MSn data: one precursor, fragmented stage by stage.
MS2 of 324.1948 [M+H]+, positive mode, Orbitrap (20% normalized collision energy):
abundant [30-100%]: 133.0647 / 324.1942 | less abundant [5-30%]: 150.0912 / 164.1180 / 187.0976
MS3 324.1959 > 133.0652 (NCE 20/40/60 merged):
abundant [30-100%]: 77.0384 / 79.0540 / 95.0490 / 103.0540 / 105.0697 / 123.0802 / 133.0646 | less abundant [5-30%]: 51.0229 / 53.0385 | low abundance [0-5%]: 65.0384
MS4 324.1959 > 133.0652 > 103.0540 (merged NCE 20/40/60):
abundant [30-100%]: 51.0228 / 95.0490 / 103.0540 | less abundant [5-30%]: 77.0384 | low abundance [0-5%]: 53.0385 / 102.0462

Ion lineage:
C21H26NO2+ -(C12H17NO)-> C9H9O+ -(CH2O)-> C8H7+
1. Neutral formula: C21H25NO2
2. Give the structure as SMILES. Cc1cc(C)cc(C(=O)NCC2(c3ccccc3)CCOCC2)c1
3. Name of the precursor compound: 3,5-dimethyl-N-[(4-phenyloxan-4-yl)methyl]benzamide
